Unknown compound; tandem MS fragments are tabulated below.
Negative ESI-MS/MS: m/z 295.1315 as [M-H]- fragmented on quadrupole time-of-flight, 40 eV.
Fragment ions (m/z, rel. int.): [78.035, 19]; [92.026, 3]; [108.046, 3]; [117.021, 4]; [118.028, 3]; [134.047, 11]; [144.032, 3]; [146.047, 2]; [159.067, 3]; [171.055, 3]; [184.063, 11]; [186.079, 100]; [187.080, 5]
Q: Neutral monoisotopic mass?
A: 296.1386
Q: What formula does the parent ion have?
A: C15H15N6O-
Q: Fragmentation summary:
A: 186.079 C9H8N5-; 184.063 C9H6N5-; 159.067 C8H7N4-; 144.032 C6H2N5-; 134.047 C5H4N5-; 117.021 C5HN4-; 78.035 C5H4N-
Q: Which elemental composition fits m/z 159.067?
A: C8H7N4-
Q: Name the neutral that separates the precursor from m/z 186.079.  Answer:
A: C6H7NO
Q: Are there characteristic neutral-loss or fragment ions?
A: 134.047 = deprotonated adenine
Q: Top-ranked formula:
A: C15H16N6O
Q: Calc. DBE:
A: 11
Q: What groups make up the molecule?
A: pyridine; pyrrolidine; imidazole; pyrimidine
Q: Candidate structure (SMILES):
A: c1cc(COC2CCN(c3ncnc4nc[nH]c34)C2)ccn1
